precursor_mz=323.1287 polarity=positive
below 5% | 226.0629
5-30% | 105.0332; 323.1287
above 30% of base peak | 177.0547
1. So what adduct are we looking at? [M+H]+
2. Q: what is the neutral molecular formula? C21H14N4
3. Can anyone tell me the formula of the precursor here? C21H15N4+
4. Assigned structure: c1ccc(-c2nc3nccc(-c4cccc5ccccc45)n3n2)cc1
5. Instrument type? Orbitrap ID-X
6. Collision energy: NCE 30
